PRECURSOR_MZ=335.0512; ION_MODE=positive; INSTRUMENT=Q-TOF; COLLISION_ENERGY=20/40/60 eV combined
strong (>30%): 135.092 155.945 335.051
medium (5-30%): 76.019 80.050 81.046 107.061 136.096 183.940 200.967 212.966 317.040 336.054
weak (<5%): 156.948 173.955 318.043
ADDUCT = [M+H]+
FORMULA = C14H15BrN4O
FRAGMENTS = 183.940 C6H3BrNO+; 155.945 C5H3BrN+; 135.092 C8H11N2+
SMILES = O=C(c1ncccc1Br)N1CCCCC1c1cc[nH]n1
